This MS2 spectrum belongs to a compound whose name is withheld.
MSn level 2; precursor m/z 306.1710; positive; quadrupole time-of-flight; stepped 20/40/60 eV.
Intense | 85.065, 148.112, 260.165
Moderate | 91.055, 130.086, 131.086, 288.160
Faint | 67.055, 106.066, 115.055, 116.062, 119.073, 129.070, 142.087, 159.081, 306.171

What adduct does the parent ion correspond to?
[M+H]+
MolecularFormula:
C17H23NO4
What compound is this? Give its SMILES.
CCC(CNC(=O)C1CCCCO1)(C(=O)O)c1ccccc1
